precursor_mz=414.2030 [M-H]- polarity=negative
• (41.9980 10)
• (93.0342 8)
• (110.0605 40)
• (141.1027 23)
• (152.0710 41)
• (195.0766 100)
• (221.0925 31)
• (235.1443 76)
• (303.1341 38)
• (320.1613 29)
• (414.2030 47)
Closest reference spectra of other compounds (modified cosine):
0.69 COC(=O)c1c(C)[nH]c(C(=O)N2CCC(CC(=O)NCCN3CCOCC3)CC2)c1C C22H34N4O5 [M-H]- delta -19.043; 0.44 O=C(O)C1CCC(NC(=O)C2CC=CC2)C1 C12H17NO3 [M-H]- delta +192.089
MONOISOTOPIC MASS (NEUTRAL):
415.2107
Which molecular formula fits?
C22H29N3O5
What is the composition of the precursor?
C22H28N3O5-
What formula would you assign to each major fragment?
303.1341 C16H19N2O4-, 235.1443 C13H19N2O2-, 195.0766 C9H11N2O3-, 152.0710 C8H10NO2-, 110.0605 C6H8NO-
Assigned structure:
COC(=O)c1c(C)[nH]c(C(=O)N2CCC(CC(=O)NCc3ccc(C)o3)CC2)c1C
Instrument:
Orbitrap ID-X
Collision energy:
45% (normalized)
